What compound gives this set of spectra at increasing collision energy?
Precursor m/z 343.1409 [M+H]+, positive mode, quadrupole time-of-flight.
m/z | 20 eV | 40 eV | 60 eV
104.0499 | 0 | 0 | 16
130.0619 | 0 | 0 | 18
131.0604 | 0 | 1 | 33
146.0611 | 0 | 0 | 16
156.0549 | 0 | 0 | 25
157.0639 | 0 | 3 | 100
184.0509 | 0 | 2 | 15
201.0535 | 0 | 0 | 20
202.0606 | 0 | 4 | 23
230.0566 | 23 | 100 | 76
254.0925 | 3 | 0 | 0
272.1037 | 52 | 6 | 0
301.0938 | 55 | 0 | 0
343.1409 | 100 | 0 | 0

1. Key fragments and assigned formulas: 301.0938 C14H13N4O4+, 272.1037 C14H14N3O3+, 230.0566 C11H8N3O3+, 202.0606 C10H8N3O2+, 184.0509 C10H6N3O+, 156.0549 C9H6N3+
2. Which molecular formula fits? C17H18N4O4
3. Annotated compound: 1-carbamoylethyl 6-(furan-2-yl)-1-(propan-2-yl)-1H-pyrazolo[3,4-b]pyridine-4-carboxylate
4. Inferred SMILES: CC(OC(=O)c1cc(-c2ccco2)nc2c1cnn2C(C)C)C(N)=O
